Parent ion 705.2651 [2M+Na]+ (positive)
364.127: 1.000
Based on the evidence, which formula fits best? C18H19N3O4. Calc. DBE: 11. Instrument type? Bruker timsTOF Pro 2. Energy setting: 20 eV. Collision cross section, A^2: 257.6.
